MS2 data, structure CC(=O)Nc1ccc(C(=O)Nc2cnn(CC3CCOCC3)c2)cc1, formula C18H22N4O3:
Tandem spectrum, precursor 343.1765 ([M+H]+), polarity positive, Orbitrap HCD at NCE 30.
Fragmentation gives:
99.0803(100) | 343.1758(41) | 245.1034(19) | 162.0549(18) | 69.0698(17) | 81.0697(17) | 301.1662(12) | 57.0334(9) | 43.0179(6) | 325.1660(5) | 257.1031(4) | 136.0755(2)
